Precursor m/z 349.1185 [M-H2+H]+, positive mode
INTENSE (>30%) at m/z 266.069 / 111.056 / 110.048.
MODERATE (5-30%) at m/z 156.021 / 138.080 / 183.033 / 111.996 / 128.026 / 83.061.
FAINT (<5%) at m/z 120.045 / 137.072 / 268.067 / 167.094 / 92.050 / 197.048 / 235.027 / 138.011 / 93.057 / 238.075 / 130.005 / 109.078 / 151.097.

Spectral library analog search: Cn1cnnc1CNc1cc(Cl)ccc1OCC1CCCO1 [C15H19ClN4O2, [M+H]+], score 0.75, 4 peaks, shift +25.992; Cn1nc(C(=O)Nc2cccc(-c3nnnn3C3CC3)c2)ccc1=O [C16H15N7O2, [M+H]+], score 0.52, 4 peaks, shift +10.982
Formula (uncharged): C15H19ClN6O2
Fragment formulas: 266.069 C12H13ClN3O2+, 183.033 C8H8ClN2O+, 156.021 C7H7ClNO+, 111.996 C5H3ClN+, 111.056 C5H7N2O+
Report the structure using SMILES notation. C1c2nnc(C)n2CC(C(=O)NCCOc2cncc(Cl)c2)N1C
Instrument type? Bruker timsTOF Pro 2
Which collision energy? 40 eV
Collision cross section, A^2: 170.4
